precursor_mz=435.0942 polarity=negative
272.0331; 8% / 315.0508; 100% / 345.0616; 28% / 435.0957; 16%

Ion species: [M-H]-. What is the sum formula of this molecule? C20H20O11. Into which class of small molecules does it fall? Organoheterocyclic compounds / Benzopyrans. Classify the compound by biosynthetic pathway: Shikimates and Phenylpropanoids / Xanthones / Plant xanthones. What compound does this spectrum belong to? 7-O-Methylmangiferin. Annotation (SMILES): COc1cc2c(=O)c3c(O)c(C4OC(CO)C(O)C(O)C4O)c(O)cc3oc2cc1O. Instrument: Orbitrap ID-X. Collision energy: 30% (normalized).
